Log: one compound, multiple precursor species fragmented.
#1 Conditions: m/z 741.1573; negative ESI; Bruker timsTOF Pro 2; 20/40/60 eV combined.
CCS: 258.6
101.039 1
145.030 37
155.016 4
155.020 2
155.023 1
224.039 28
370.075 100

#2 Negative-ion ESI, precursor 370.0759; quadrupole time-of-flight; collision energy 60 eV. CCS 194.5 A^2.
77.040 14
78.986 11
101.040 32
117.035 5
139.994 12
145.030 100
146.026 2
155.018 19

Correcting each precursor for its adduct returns 371.0823 from 741.1573 as [2M-H]-; 371.0832 from 370.0759 as [M-H]-.
{"formula": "C19H17NO5S", "fragments": "from the [M-H]- precursor, 155.018 C7H7O2S-; 145.030 C9H5O2-; 139.994 C6H4O2S-; 101.040 C8H5-; 77.040 C6H5-", "smiles": "CC(NC(=O)c1cc(=O)c2ccccc2o1)c1ccc(S(C)(=O)=O)cc1", "name": "N-[1-(4-methanesulfonylphenyl)ethyl]-4-oxo-4H-chromene-2-carboxamide"}
